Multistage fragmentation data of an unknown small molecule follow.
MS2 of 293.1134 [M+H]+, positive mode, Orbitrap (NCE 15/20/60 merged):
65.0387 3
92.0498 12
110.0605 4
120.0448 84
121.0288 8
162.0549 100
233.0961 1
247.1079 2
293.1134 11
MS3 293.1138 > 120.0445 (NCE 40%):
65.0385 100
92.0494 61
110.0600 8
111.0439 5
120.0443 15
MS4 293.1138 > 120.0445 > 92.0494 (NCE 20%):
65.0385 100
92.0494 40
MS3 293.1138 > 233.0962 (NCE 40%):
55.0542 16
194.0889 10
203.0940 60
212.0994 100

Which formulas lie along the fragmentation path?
C14H17N2O5+ -(C7H11NO4)-> C7H6NO+ -(CO)-> C6H6N+
Proposed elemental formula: C14H16N2O5
Molecular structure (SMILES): CC(=O)Nc1ccc(C(=O)N2CCOC(C(=O)O)C2)cc1
